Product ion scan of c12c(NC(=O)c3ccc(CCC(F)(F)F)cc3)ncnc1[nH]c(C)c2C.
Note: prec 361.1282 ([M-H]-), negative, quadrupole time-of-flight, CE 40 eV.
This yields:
-----
[119.0615,6]
[134.0722,12] C7H8N3-
[142.0414,2] C8H4N3-
[143.0483,4]
[144.0566,100] C8H6N3-
[160.0519,12] C8H6N3O-
[187.0625,40] C9H7N4O-
[241.0609,25]
[334.1185,13]
[361.1296,24] C18H16F3N4O-
-----
Collision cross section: 189.9
